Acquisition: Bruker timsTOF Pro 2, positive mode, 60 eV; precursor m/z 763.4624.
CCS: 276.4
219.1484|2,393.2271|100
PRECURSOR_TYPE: [2M+Na]+
exact_mass_neutral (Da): 370.2369
What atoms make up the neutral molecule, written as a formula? C21H30N4O2
Q: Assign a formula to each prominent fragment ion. 393.2271 C21H30N4NaO2+
Q: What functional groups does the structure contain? amide; piperidine
Tentative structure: Cc1c(C(=O)N(C)CC2CCCCN2C(=O)c2ccn(C)c2C)ccn1C
Which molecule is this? N-{[(2S)-1-(1,2-dimethyl-1H-pyrrole-3-carbonyl)piperidin-2-yl]methyl}-N,1,2-trimethyl-1H-pyrrole-3-carboxamide
